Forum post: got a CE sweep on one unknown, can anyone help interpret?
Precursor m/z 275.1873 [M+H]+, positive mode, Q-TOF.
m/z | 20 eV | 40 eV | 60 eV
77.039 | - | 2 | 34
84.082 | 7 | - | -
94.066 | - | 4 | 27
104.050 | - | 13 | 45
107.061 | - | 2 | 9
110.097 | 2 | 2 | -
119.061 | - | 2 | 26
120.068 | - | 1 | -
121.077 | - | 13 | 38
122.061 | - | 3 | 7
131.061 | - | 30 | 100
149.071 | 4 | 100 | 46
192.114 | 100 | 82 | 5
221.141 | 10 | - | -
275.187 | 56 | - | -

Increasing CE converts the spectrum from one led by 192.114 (C10H14N3O+) to one led by 131.061 (C8H7N2+).
FRAGMENTS: 192.114 C10H14N3O+; 149.071 C8H9N2O+; 131.061 C8H7N2+; 121.077 C7H9N2+; 119.061 C7H7N2+; 104.050 C7H6N+; 94.066 C6H8N+; 77.039 C6H5+
FORMULA: C15H22N4O
SMILES: CC(C)c1ncncc1C(=O)NCCN1CC=CCC1
